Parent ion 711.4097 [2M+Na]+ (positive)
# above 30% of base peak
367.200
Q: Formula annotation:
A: C20H28N2O3
Q: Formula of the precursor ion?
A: C40H56N4NaO6+
Q: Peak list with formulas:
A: 367.200 C20H28N2NaO3+
Q: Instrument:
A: Bruker timsTOF Pro 2
Q: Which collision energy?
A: stepped 20/40/60 eV
Q: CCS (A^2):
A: 269.1
